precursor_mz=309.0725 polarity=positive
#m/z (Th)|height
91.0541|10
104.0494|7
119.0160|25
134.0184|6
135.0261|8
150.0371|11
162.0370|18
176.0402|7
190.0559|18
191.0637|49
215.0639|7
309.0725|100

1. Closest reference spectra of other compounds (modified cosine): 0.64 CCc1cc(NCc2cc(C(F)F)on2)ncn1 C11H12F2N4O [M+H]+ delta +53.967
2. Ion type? [M+H]+
3. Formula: C14H16N2O2S2
4. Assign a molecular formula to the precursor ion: C14H17N2O2S2+
5. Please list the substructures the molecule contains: sulfone; benzene ring; thiazole
6. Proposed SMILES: c1sc(N(C)C2CCS(=O)(=O)C2)nc1-c1ccccc1
7. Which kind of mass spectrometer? Orbitrap ID-X, MSn scans merged into one pseudo-MS2
8. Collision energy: NCE 20/40/45/60 merged
